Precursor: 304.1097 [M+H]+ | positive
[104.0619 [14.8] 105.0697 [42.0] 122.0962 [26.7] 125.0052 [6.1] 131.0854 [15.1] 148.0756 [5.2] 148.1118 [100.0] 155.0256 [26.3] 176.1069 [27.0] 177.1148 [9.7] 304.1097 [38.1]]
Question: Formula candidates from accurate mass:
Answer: C17H18ClNO2 (-0.6 ppm), C9H20Cl2FN5O (-1.6 ppm), C15H14FN3O3 (+1.7 ppm), C13H19FNO4P (-3.8 ppm); 21 CHNOPSFCl formulas within 5 ppm
Question: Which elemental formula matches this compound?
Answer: C17H18ClNO2
Question: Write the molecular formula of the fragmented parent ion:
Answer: C17H19ClNO2+
Question: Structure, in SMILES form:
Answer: CC(Oc1ccccc1Cl)C(=O)NCCc1ccccc1
Question: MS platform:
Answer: Orbitrap ID-X
Question: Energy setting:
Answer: 20% (normalized)
